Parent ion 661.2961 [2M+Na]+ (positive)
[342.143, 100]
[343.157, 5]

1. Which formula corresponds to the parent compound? C16H21N3O4
2. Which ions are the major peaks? 342.143 C16H21N3NaO4+
3. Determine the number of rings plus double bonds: 8
4. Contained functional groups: amide, morpholine, furan
5. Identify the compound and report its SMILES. CC(C)c1nnc(C2COCCN2C(=O)CCc2ccoc2)o1
6. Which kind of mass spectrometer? Bruker timsTOF Pro 2
7. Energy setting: 60 eV
8. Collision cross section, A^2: 245.6
